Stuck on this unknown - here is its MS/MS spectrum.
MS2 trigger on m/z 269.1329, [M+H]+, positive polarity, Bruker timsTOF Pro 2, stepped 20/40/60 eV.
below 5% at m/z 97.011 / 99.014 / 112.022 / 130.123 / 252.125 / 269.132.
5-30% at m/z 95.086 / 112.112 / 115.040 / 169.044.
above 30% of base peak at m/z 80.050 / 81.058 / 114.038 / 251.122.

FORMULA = C13H20N2O2S
SMILES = Cc1ccc(NC(=O)NCC2CCCCC2O)s1
NAME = 1-{[(1R,2S)-2-hydroxycyclohexyl]methyl}-3-(5-methylthiophen-2-yl)urea
